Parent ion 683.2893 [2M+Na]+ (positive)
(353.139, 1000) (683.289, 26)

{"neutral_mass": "330.1492", "formula": "C17H19FN4O2", "fragments": "353.139 C17H19FN4NaO2+", "instrument": "Bruker timsTOF Pro 2", "collision_energy": "20 eV", "ccs": "264.8"}
